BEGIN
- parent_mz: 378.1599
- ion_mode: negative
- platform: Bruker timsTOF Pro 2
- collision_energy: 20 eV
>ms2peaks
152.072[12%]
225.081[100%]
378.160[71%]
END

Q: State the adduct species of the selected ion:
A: [M-H]-
Q: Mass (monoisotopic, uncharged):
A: 379.1663
Q: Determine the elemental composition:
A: C19H26ClN3O3
Q: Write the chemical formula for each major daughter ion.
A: 225.081 C11H14ClN2O-; 152.072 C8H10NO2-
Q: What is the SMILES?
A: C1CC1C(=O)NCCCC(=O)Nc1ccc(Cl)c(CN2CCOCC2)c1
